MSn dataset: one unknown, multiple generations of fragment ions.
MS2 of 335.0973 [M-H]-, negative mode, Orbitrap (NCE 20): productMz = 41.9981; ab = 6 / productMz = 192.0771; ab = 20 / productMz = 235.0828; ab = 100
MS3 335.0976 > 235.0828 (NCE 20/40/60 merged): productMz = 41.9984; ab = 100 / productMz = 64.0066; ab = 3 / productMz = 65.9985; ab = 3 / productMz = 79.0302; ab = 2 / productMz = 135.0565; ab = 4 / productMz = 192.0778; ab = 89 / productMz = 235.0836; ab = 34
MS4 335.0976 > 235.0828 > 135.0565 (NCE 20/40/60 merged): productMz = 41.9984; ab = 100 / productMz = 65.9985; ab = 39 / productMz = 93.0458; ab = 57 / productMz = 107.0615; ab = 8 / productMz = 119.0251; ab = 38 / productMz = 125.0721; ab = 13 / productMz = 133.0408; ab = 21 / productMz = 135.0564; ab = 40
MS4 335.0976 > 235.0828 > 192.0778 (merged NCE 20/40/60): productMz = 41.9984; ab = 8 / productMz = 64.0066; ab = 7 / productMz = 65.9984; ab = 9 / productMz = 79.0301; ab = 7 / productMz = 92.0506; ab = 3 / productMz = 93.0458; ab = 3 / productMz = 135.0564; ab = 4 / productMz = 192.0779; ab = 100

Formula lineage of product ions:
C12H14F3N4O4- -(C2H3F3O)-> C10H11N4O3- -(CHNO)-> C9H10N3O2-
FORMULA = C12H15F3N4O4
SMILES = Cn1c(=O)cc(N2CCC(NC(=O)OCC(F)(F)F)C2)[nH]c1=O
